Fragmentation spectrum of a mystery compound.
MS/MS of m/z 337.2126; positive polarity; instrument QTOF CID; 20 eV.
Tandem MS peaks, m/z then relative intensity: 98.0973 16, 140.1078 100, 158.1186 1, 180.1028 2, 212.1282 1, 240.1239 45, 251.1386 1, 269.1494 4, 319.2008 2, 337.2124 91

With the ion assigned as [M+H]+, the free molecule has mass 337.2126 - 1.0073 = 336.2053.
Searched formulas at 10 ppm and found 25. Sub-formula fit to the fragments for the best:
C18H28N2O4 +1.2 ppm, 100%
C13H29ClN6O2 +3.8 ppm, 99%
C12H29N6O3P +4.3 ppm, 99%
C11H25FN8O3 +5.8 ppm, 99%
C18H28N2O4 explains the most fragment signal, so it is taken as the formula (+1.2 ppm, 6 rings plus double bonds).
So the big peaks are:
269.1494 C13H21N2O4+, loss of C5H8
240.1239 C12H18NO4+, loss of C6H11N
140.1078 C8H14NO+, loss of C10H15NO3
98.0973 C6H12N+, loss of C12H17NO4
Fragmentation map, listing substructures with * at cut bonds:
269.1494 *N1CC(C(=O)N2CCCCC2CCC(=O)O)CC1=O
240.1239 *C(=O)CC(*)C(=O)N1CCCCC1CCC(=O)O
Top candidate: 3-[1-(1-cyclopentyl-5-oxopyrrolidine-3-carbonyl)piperidin-2-yl]propanoic acid, C18H28N2O4, SMILES O=C(O)CCC1CCCCN1C(=O)C1CC(=O)N(C2CCCC2)C1
WARNING: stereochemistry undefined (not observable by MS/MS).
